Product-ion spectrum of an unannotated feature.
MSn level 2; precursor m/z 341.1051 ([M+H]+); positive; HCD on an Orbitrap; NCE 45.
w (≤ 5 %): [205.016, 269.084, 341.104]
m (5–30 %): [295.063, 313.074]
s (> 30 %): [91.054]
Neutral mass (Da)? 340.0979. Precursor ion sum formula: C19H18ClN2O2+. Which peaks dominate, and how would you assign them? 313.074 C17H14ClN2O2+; 295.063 C17H12ClN2O+; 91.054 C7H7+. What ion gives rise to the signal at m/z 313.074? C17H14ClN2O2+. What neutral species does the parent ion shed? C2H4 (ethylene) to 313.074, C2H6O (ethanol) to 295.063. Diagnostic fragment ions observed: 91.054 = benzyl/tropylium. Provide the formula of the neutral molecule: C19H17ClN2O2. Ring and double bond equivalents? 12. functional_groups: ester; aniline nitrogen; benzene ring; pyridine; aryl chloride. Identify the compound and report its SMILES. CCOC(=O)c1cnc2c(Cl)cccc2c1NCc1ccccc1.
